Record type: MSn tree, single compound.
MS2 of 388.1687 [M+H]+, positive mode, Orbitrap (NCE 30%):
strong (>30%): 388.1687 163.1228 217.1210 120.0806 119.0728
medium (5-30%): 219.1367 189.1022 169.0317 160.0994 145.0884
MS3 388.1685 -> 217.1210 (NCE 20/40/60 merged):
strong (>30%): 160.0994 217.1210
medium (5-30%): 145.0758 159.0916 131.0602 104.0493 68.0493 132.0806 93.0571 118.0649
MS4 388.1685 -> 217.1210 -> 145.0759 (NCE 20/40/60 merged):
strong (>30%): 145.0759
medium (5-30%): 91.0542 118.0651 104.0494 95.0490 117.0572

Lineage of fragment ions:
C20H26N3O3S+ -(C8H11O2S)-> C12H15N3O+ -(C3H6NO)-> C9H9N2+
Formula: C20H25N3O3S
Smiles: Cc1ccc(C)c(S(=O)(=O)NCC(=O)N2CCN(c3ccccc3)CC2)c1
